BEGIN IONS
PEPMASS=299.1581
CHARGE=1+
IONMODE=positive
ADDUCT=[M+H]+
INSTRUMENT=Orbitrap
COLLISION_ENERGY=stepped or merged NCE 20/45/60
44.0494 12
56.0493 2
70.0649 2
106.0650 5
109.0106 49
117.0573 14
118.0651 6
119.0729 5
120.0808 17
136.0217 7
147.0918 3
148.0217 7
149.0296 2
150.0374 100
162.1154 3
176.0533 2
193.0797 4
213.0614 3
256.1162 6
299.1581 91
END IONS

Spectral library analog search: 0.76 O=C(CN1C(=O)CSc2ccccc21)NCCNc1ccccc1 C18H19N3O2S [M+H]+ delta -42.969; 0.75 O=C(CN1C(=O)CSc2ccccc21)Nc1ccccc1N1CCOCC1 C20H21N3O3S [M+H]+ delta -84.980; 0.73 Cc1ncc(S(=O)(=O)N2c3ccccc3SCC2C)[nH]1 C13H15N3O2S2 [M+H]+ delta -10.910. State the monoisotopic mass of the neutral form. 298.1504. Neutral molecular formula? C18H22N2S. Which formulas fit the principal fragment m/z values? 256.1162 C16H18NS+, 150.0374 C8H8NS+, 148.0217 C8H6NS+, 136.0217 C7H6NS+, 120.0808 C8H10N+, 117.0573 C8H7N+, 109.0106 C6H5S+, 44.0494 C2H6N+. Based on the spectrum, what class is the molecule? Organoheterocyclic compounds > Diazinanes > Piperazines. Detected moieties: secondary amine; aniline nitrogen; benzene ring; piperazine. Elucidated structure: C1CNCCN1c1ccccc1Sc1ccc(C)cc1C. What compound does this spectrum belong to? Vortioxetine.
